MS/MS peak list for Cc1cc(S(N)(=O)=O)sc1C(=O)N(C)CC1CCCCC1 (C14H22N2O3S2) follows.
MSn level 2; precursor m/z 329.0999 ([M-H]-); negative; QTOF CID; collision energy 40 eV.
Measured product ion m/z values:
m/z, Rel. Int.
329.1004, 999
77.9663, 518
138.0024, 225
175.9842, 168
112.0230, 119
111.0152, 100
250.1286, 79
122.9914, 64
CCS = 181.6
